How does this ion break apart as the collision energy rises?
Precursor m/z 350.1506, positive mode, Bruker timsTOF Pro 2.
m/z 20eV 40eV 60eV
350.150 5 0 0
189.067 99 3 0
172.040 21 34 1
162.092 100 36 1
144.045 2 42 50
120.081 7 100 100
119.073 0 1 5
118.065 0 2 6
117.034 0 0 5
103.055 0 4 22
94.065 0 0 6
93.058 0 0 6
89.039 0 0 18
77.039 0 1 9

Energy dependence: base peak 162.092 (C10H12NO+) at low CE -> 120.081 (C8H10N+) at high CE.
adduct	[M+H]+
fragments	189.067 C10H9N2O2+, 172.040 C10H6NO2+, 162.092 C10H12NO+, 144.045 C9H6NO+, 120.081 C8H10N+, 103.055 C8H7+
formula	C20H19N3O3
smiles	CC(=O)Nc1cccc(C(C)NC(=O)c2cc3ccccc3c(=O)[nH]2)c1
